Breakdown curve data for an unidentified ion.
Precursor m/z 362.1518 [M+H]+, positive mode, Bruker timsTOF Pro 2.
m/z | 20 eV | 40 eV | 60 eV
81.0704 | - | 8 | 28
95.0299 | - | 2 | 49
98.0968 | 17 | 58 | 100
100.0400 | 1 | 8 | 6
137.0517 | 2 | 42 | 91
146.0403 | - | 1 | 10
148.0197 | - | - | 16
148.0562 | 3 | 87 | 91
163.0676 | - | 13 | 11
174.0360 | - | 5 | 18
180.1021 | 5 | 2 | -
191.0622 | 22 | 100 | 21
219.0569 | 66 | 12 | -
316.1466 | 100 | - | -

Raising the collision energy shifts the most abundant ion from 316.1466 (C17H19FN3O2+) to 98.0968 (C6H12N+).
Main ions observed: 316.1466 C17H19FN3O2+; 219.0569 C11H8FN2O2+; 191.0622 C10H8FN2O+; 174.0360 C10H5FNO+; 163.0676 C9H8FN2+; 148.0197 C8H3FNO+; 137.0517 C7H6FN2+; 98.0968 C6H12N+. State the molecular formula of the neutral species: C18H20FN3O4. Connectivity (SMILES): O=C(CCc1nc(-c2ccc(F)cc2)no1)NC1(C(=O)O)CCCCC1.
